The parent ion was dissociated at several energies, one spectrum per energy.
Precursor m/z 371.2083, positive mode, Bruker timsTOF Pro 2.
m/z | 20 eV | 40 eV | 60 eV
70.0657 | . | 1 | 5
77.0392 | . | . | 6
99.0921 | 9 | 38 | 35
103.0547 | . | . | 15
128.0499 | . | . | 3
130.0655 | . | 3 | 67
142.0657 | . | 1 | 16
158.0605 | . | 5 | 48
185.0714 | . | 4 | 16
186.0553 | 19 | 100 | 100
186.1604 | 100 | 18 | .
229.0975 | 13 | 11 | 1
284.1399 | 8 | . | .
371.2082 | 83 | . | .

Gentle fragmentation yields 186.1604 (C9H20N3O+) as the main ion, while stronger fragmentation makes 186.0553 (C11H8NO2+) the main ion.
ADDUCT: [M+H]+
FRAGMENTS: 229.0975 C13H13N2O2+; 186.1604 C9H20N3O+; 186.0553 C11H8NO2+; 185.0714 C11H9N2O+; 158.0605 C10H8NO+; 142.0657 C10H8N+; 130.0655 C9H8N+; 99.0921 C5H11N2+
FORMULA: C20H26N4O3
SMILES: Cc1cccc2c(O)c(C(=O)N3CCN(CC(=O)NC(C)C)CC3)cnc12
